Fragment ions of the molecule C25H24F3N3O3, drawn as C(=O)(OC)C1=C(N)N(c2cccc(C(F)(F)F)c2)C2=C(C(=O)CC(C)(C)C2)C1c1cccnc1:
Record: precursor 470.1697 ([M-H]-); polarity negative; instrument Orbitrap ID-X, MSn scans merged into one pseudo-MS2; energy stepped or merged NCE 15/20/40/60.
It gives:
65.9981 999 C3NO-
98.0240 513
282.1098 507
160.0373 194 C7H5F3N-
266.0786 33
240.0995 28 C13H13F3N-
